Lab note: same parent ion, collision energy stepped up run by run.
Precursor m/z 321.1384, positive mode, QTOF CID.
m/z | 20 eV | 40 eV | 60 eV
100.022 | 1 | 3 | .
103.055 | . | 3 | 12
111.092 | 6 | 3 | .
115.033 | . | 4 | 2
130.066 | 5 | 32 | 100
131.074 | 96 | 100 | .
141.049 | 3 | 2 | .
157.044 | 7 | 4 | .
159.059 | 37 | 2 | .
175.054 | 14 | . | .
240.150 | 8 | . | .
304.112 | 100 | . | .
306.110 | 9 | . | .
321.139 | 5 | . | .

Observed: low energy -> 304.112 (C15H18N3O2S+) base peak; high energy -> 130.066 (C9H8N+) base peak.
1. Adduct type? [M+H]+
2. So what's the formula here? C15H20N4O2S
3. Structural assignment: c12ccccc1C(N)C(NS(=O)(=O)c1cn(CC)c(C)n1)C2
